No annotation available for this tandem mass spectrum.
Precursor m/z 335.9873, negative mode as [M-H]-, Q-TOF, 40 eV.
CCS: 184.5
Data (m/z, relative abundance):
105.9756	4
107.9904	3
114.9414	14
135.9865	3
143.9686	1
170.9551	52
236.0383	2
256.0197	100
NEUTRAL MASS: 336.9942
PRECURSOR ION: C12H12Cl2NO4S-
FRAGMENTS: 256.0197 C11H11ClNO2S-; 170.9551 C6H2ClNOS-; 114.9414 C4ClS-
FORMULA: C12H13Cl2NO4S
RDBE: 6
GROUPS: carboxylic acid, amide, thiophene, aryl chloride
SMILES: O=C(O)CN(C(=O)c1cc(Cl)sc1Cl)C1CCOCC1
